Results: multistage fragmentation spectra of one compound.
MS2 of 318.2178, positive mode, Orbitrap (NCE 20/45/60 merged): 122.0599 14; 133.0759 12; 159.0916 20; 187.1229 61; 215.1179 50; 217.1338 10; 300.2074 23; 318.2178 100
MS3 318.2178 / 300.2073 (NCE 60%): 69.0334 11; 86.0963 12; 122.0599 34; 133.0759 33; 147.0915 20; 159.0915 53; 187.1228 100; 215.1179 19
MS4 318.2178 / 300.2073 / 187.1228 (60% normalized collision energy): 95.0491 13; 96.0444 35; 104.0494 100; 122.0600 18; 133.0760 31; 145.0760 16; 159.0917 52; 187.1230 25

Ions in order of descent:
C18H28N3O2+, minus H2O gives C18H26N3O+, minus C6H11NO gives C12H15N2+
- Determine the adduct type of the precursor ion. [M+H]+
- Which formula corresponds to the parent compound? C18H27N3O2
- Candidate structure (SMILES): CC(O)c1cccc(N2CCC(C(=O)N3CCCCC3)CC2)n1
